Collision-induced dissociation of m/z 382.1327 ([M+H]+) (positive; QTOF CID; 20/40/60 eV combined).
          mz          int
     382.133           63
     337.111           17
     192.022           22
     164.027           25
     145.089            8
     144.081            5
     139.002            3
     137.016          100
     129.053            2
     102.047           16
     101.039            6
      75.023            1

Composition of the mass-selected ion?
C21H21ClN3O2+
What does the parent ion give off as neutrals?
CH3NO (formamide (or NH3 + CO)) to 337.111
Identify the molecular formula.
C21H20ClN3O2
Which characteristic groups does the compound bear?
amide; tertiary amine; benzene ring; pyrrolidine; aryl chloride
Resolved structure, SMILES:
NC(=O)C1(c2ccccc2)CCN(Cc2coc(-c3ccc(Cl)cc3)n2)C1
